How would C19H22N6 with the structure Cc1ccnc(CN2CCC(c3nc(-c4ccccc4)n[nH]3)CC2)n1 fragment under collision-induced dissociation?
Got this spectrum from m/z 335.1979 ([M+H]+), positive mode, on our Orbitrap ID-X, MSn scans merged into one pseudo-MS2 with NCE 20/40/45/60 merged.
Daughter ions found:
strong (>30%): 188.118 [C11H14N3+] 198.103 [C12H12N3+] 241.145 [C14H17N4+] 335.198 [C19H23N6+]
medium (5-30%): 70.065 [C4H8N+] 80.049 [C5H6N+] 81.057 [C5H7N+] 95.060 [C5H7N2+] 96.081 [C6H10N+] 188.093 212.118 [C13H14N3+] 333.183
